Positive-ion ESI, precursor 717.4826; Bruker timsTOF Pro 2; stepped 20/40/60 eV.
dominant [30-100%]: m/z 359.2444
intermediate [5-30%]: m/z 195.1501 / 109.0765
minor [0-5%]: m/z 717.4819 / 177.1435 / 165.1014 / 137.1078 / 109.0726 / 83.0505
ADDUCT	[2M+H]+
FORMULA	C20H30N4O2
SMILES	Cc1n[nH]c(C)c1CC(C)C(=O)N1C2CCC1CN(C(=O)C1(C)CC1)C2
